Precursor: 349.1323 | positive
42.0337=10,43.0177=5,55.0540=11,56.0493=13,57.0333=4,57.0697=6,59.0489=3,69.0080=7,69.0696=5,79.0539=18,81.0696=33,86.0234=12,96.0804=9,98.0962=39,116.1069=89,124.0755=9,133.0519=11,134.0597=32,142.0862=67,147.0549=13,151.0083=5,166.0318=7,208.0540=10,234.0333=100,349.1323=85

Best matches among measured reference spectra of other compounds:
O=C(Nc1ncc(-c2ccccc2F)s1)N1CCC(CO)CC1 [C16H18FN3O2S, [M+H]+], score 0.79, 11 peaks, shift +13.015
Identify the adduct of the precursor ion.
[M+H]+
Neutral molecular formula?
C16H20N4O3S
What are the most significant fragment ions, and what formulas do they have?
234.0333 C10H8N3O2S+; 142.0862 C7H12NO2+; 116.1069 C6H14NO+; 98.0962 C6H12N+; 81.0696 C6H9+
m/z 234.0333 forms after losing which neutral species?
C6H13NO
Name:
4-hydroxy-N-[5-(4-methoxyphenyl)-1,3,4-thiadiazol-2-yl]-3,3-dimethylpyrrolidine-1-carboxamide
Which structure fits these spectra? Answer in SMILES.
COc1ccc(-c2nnc(NC(=O)N3CC(O)C(C)(C)C3)s2)cc1
Instrument:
Orbitrap ID-X
Energy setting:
stepped or merged NCE 20/30/60
